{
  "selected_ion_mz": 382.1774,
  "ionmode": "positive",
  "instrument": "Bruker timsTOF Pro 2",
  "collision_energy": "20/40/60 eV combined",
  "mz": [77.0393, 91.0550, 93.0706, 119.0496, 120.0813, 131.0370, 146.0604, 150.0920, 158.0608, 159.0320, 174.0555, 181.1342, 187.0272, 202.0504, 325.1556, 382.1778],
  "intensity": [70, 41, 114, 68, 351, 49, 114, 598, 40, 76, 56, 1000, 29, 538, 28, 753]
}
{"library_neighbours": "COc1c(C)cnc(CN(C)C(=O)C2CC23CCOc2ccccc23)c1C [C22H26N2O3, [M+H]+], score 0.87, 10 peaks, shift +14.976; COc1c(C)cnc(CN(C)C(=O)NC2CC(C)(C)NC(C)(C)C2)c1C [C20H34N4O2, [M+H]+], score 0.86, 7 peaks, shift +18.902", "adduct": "[M+H]+", "neutral_mass": "381.1689", "formula": "C21H23N3O4", "fragments": "202.0504 C11H8NO3+; 181.1342 C10H17N2O+; 150.0920 C9H12NO+; 146.0604 C9H8NO+; 120.0813 C8H10N+", "diagnostic_ions": "77.0393 = phenyl", "smiles": "COc1ccc2c(O)c(C(=O)N(C)Cc3ncc(C)c(OC)c3C)cnc2c1", "name": "4-hydroxy-7-methoxy-N-[(4-methoxy-3,5-dimethylpyridin-2-yl)methyl]-N-methylquinoline-3-carboxamide"}
